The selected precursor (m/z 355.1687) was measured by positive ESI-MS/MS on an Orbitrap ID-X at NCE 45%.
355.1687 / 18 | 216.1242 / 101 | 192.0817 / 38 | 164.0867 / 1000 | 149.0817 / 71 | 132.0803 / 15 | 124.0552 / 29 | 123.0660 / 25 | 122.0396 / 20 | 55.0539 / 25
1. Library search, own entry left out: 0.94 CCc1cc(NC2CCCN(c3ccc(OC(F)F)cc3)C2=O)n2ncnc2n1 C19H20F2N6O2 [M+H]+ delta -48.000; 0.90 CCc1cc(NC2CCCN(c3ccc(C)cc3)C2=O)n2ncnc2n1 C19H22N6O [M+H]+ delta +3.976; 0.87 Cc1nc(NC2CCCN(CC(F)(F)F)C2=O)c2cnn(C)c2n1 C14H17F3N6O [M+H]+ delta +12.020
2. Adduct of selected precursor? [M+H]+
3. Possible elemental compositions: C16H28ClFO5 (+1.4 ppm), C20H22F4O (+2.1 ppm), C18H19FN6O (+2.8 ppm), C14H27FN2O5S (-3.0 ppm); 33 CHNOPSFCl formulas within 5 ppm
4. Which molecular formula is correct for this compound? C18H19FN6O
5. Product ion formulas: 216.1242 C11H14N5+; 164.0867 C10H11FN+; 149.0817 C7H9N4+
6. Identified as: 3-({5-ethyl-[1,2,4]triazolo[1,5-a]pyrimidin-7-yl}amino)-1-(2-fluorophenyl)piperidin-2-one
7. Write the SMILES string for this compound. CCc1cc(NC2CCCN(c3ccccc3F)C2=O)n2ncnc2n1
